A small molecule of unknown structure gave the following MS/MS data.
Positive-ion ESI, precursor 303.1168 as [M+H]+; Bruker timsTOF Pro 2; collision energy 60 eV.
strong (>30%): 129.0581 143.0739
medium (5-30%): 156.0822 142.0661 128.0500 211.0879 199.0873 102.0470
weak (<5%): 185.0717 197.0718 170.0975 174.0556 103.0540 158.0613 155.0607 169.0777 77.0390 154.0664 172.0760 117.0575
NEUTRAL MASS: 302.1089
FORMULA: C16H18N2O2S
RDBE: 9
SMILES: CC1(C)CN(C(=O)c2ccc3ncccc3c2)CCS1=O
